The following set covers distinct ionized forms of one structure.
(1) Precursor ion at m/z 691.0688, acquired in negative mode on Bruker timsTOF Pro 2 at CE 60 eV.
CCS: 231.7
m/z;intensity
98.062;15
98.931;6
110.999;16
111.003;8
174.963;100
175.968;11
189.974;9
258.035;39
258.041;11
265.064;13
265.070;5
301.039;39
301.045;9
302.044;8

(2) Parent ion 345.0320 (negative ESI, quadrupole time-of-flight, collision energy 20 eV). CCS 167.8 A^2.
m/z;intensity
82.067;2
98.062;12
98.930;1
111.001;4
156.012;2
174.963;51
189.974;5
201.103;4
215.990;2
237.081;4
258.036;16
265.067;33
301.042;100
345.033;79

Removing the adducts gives 346.0380 from 691.0688 as [2M-H]-; 346.0393 from 345.0320 as [M-H]-.
{"formula": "C13H15ClN2O5S", "fragments": "from the [2M-H]- precursor, 174.963 C6H4ClO2S-; 110.999 C6H4Cl-; 98.062 C5H8NO-", "smiles": "NC(=O)C1CCCN(S(=O)(=O)c2ccc(C(=O)O)cc2Cl)C1"}
